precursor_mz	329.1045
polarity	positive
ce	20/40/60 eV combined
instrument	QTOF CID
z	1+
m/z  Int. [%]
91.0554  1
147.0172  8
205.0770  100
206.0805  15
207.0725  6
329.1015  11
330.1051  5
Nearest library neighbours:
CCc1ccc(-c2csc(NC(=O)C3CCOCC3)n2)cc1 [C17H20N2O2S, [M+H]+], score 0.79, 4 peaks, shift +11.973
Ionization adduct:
[M+Na]+
Monoisotopic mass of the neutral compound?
306.1150
Candidate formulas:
C14H18N4O2S (+0.8 ppm), C13H20ClFN2O3 (+2.1 ppm), C12H20FN2O4P (+2.6 ppm), C8H21Cl2FN6O (+4.9 ppm), C11H17ClF2N6 (-6.0 ppm); 42 CHNOPSFCl formulas within 10 ppm
What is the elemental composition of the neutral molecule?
C14H18N4O2S
Suggested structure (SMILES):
Cc1cc(NC(=O)NCC2CCCc3sc(C)nc32)no1
